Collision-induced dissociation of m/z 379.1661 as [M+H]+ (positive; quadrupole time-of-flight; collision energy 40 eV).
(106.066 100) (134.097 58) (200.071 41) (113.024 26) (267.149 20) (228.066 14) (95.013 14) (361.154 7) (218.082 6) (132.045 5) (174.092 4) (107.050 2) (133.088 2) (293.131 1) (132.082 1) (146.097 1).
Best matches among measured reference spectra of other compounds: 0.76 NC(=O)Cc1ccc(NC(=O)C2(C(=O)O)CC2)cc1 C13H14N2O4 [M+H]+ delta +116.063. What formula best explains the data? C22H22N2O4. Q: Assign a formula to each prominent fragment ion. 200.071 C12H10NO2+, 134.097 C9H12N+, 106.066 C7H8N+. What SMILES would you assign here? O=C(Cc1ccc(NC(=O)C2(C(=O)O)CC2)cc1)N1CCCc2ccccc21. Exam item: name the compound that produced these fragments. 1-({4-[2-oxo-2-(1,2,3,4-tetrahydroquinolin-1-yl)ethyl]phenyl}carbamoyl)cyclopropane-1-carboxylic acid.
